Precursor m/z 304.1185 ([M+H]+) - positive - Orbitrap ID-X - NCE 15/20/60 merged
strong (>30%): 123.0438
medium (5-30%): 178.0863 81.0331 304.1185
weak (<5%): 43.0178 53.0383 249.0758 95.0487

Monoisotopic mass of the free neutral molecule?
303.1107
Which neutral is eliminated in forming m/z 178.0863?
C6H6O3
Molecular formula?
C16H17NO5
Structure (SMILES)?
c1c(OC2CN(C(=O)c3cc(C)oc3C)C2)cc(C)oc1=O
